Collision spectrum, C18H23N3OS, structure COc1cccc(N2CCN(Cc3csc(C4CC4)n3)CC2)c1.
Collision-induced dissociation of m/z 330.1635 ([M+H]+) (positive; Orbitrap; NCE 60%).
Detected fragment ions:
-----
> 44.979,7
> 68.049,14
> 70.995,72
> 133.010,19
> 136.076,5
> 138.037,80
> 150.091,100
> 188.016,22
-----
